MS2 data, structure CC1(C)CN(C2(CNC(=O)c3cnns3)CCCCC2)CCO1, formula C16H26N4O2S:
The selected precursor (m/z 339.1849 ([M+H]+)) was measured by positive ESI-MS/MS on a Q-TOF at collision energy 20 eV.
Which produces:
95.0862 [6] = C7H11+
116.1077 [51] = C6H14NO+
163.0999 [4]
174.0954 [3]
179.0532 [5]
196.0796 [32]
198.0840 [4]
210.1864 [4] = C13H24NO+
224.0859 [13] = C10H14N3OS+
311.1795 [82]
313.1787 [7]
339.1859 [100] = C16H27N4O2S+
